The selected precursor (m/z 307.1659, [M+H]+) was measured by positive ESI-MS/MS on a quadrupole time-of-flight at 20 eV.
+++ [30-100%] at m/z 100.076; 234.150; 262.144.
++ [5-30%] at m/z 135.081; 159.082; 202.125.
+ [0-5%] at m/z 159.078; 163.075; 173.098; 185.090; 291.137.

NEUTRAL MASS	306.1580
PRECURSOR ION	C16H23N2O4+
FRAGMENTS	262.144 C15H20NO3+, 234.150 C14H20NO2+, 202.125 C13H16NO+, 135.081 C9H11O+, 100.076 C5H10NO+
NEUTRAL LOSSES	CH3NO (formamide (or NH3 + CO)) to 262.144
FORMULA	C16H22N2O4
RDBE	7
GROUPS	amide, methoxy, benzene ring, pyrrolidine
SMILES	c1(C)ccc(C)cc1OCC(=O)N1CC(OC)CC1C(N)=O
